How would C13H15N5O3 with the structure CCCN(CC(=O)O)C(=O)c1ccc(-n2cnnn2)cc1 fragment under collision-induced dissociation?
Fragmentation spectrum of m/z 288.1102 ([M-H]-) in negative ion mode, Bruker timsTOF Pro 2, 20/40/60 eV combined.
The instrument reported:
288.109 13 C13H14N5O3-
244.121 12 C12H14N5O-
216.114 30
214.099 40
186.067 3
185.061 3 C12H9O2-
184.051 11
172.051 11
170.035 14
145.052 100 C7H5N4-
130.054 8
117.046 23
116.072 8 C5H10NO2-
116.038 16
